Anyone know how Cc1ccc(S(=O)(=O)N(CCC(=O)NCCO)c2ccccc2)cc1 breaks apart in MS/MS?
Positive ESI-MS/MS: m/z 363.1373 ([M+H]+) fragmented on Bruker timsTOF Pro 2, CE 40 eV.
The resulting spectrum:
91.0548 0.045 (C7H7+), 103.0633 0.054 (C4H9NO2+), 105.0575 0.025 (C7H7N+), 105.0704 0.021 (C8H9+), 106.0654 1.000 (C7H8N+), 118.0655 0.023 (C8H8N+), 119.0735 0.071 (C8H9N+), 147.0683 0.024 (C9H9NO+), 155.0166 0.041 (C7H7O2S+), 208.1211 0.194 (C11H16N2O2+)
